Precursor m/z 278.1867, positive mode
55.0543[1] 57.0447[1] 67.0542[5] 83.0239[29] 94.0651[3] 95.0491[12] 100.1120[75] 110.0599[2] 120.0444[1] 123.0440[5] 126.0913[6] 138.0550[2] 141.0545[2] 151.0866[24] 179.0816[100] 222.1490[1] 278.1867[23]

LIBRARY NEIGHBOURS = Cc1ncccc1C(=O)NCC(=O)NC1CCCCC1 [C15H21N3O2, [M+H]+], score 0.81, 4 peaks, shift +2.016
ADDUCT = [M+H]+
CANDIDATE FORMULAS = C8H23N9S (-1.0 ppm), C15H23N3O2 (+1.4 ppm), C12H24FN3O3 (-2.7 ppm); 5 CHNOPSFCl formulas within 5 ppm
FORMULA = C15H23N3O2
FRAGMENTS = 179.0816 C9H11N2O2+, 151.0866 C8H11N2O+, 100.1120 C6H14N+, 95.0491 C6H7O+, 83.0239 C3H3N2O+
SMILES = Cc1noc(C2C(C(=O)N3CCCCCC3)C2(C)C)n1
INSTRUMENT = Orbitrap ID-X
COLLISION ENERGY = NCE 30
